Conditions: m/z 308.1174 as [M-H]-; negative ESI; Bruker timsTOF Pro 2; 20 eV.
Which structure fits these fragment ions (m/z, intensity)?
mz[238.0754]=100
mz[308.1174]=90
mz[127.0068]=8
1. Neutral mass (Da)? 309.1244
2. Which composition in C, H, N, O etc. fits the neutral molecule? C15H20ClN3O2
3. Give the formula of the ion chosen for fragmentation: C15H19ClN3O2-
4. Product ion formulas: 238.0754 C11H13ClN3O-; 127.0068 C5H4ClN2-
5. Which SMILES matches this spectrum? CCCC(=O)N1CCCCC1C(=O)Nc1ncccc1Cl
6. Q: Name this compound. 1-butanoyl-N-(3-chloropyridin-2-yl)piperidine-2-carboxamide
